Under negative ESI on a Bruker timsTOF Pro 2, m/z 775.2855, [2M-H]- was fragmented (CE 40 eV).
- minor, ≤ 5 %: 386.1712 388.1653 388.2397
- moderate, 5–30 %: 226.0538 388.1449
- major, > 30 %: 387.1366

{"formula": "C20H24N2O4S", "fragments": "226.0538 C10H12NO3S-", "smiles": "c1ccc2c(c1S(=O)(=O)N1CCN(c3ccccc3O)CC1)OC(C)(C)C2", "name": "2-{4-[(2,2-dimethyl-2,3-dihydro-1-benzofuran-7-yl)sulfonyl]piperazin-1-yl}phenol"}
